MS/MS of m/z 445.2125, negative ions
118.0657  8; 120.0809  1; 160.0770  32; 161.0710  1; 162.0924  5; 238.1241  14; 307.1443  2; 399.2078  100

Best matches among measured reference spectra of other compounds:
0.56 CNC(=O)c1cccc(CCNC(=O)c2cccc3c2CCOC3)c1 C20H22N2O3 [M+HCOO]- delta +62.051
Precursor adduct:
[M+HCOO]-
Possible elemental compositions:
C16H34FN2O6P (+1.1 ppm), C26H28N2O2 (-2.0 ppm), C17H36O8S (+3.0 ppm), C13H30ClFN8O3 (+7.4 ppm), C20H30F2N2O4 (-7.7 ppm); 77 CHNOPSFCl formulas within 10 ppm
Based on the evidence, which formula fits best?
C26H28N2O2
Identify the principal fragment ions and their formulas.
399.2078 C26H27N2O2-, 238.1241 C16H16NO-, 160.0770 C10H10NO-
Putative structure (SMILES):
CC(=O)Nc1cccc(C(C)N(Cc2ccccc2)C(=O)CCc2ccccc2)c1
Instrument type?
Bruker timsTOF Pro 2
Which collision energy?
stepped 20/40/60 eV
Collision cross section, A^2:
209.7
